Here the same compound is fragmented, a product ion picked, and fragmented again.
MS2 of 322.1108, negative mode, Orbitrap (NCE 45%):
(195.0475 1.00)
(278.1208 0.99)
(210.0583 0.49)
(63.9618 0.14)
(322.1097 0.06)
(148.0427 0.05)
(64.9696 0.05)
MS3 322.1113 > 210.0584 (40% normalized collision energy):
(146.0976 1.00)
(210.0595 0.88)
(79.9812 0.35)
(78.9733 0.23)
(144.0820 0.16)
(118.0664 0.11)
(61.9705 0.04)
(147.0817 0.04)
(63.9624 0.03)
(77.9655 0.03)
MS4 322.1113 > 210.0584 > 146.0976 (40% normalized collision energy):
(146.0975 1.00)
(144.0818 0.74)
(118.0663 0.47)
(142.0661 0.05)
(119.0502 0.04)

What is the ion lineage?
C16H20NO4S- -(C6H8O2)-> C10H12NO2S-
Q: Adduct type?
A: [M-H]-
Q: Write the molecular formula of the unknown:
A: C16H21NO4S
Q: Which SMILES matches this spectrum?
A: O=S(=O)(c1ccc2c(c1)CCCC2)N1CCC(C(=O)O)CC1
